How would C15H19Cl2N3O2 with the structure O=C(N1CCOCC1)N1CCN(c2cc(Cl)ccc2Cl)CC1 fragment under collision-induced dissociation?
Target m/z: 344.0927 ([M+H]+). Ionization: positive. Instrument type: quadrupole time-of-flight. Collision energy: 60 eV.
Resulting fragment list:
# Dominant
70.029 [C3H4NO+], 114.055 [C5H8NO2+]
# Intermediate
152.027 [C8H7ClN+], 171.973 [C7H4Cl2N+], 188.004 [C8H8Cl2N+]
# Minor
117.057 [C8H7N+], 118.066 [C8H8N+], 144.962 [C6H3Cl2+], 151.019, 153.034, 215.014 [C9H9Cl2N2+]
